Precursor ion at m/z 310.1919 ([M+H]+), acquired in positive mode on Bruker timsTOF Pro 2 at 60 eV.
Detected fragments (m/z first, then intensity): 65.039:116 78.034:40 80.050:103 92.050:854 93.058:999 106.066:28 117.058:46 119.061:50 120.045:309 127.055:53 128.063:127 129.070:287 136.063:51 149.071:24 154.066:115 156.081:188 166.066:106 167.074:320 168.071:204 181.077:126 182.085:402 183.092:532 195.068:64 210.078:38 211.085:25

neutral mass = 309.1841
precursor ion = C19H24N3O+
fragments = 183.092 C12H11N2+; 93.058 C6H7N+; 92.050 C6H6N+
formula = C19H23N3O
rdbe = 10
groups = amide; aniline nitrogen; benzene ring; pyridine
smiles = O=C(NC1CCCCC1)c1cccc(NCc2ccccn2)c1
name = N-cyclohexyl-3-{[(pyridin-2-yl)methyl]amino}benzamide
